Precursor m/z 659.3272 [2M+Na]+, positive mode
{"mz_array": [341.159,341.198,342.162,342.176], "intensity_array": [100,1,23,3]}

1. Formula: C16H22N4O3
2. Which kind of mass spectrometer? Bruker timsTOF Pro 2
3. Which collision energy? 20 eV
4. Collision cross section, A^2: 244.5
